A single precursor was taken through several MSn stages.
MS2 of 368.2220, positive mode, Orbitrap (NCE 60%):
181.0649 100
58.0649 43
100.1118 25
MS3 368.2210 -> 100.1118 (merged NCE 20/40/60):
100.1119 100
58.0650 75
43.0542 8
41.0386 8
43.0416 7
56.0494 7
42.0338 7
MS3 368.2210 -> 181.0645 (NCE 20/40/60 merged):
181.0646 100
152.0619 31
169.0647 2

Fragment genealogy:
C23H30NO3+ -(C17H16O3)-> C6H14N+
C23H30NO3+ -(C10H21NO2)-> C13H9O+
Precursor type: [M]+. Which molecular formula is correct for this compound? C23H30NO3+. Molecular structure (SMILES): CC(C)[N+](C)(CCOC(=O)C1c2ccccc2Oc2ccccc21)C(C)C. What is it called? propantheline.
